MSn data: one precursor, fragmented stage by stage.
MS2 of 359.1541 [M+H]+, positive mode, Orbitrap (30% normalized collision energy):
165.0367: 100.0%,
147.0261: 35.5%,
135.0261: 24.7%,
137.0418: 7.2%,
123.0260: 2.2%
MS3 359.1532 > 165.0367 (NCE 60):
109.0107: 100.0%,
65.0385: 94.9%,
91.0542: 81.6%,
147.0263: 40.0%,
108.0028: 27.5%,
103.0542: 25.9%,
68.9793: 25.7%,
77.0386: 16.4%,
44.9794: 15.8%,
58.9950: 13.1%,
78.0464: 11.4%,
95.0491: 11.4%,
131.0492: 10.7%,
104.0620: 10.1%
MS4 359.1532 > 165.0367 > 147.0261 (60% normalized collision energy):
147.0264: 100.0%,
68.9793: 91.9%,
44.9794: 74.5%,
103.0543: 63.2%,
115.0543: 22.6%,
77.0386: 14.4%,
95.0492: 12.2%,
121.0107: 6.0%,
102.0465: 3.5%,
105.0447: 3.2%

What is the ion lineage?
C18H23N4O2S+ -(C9H14N4O)-> C9H9OS+ -(H2O)-> C9H7S+
Q: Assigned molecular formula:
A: C18H22N4O2S
Q: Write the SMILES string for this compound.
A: C(=O)(c1ccccc1SCC)N1CCC(n2cc(NC(C)=O)cn2)C1
